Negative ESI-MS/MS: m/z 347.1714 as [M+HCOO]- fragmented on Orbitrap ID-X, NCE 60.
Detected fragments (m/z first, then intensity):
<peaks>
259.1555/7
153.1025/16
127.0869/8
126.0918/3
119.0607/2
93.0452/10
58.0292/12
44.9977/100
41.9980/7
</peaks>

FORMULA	C16H22N4O2
GROUPS	amide, pyridine, piperidine
SMILES	CC(=O)N1CCC(C(=O)NC2CN(c3ccccn3)C2)CC1
